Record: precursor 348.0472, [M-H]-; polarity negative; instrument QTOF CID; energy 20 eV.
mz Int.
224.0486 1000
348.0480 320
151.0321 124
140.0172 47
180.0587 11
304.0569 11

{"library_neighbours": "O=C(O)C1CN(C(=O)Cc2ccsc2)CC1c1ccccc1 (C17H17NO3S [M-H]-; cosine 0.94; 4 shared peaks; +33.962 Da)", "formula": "C17H16ClNO3S", "smiles": "O=C(O)C1CN(C(=O)Cc2ccsc2)CC1c1ccc(Cl)cc1", "name": "(3S,4R)-4-(4-chlorophenyl)-1-[2-(thiophen-3-yl)acetyl]pyrrolidine-3-carboxylic acid"}
